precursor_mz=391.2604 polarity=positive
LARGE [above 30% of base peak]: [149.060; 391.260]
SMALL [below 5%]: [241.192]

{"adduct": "[M+H]+", "candidate_formulas": "C22H34N2O4 (+3.2 ppm), C27H34O2 (-7.1 ppm), C20H33F3N2O2 (+9.5 ppm); 36 CHNOPSFCl formulas within 10 ppm", "formula": "C22H34N2O4", "groups": "amide; tertiary amine; benzene ring; morpholine", "smiles": "CCC(CC)(CC)C(=O)NCC1COCCN1Cc1ccc2c(c1)OCCO2", "instrument": "Bruker timsTOF Pro 2", "collision_energy": "20 eV", "ccs": "196.9"}
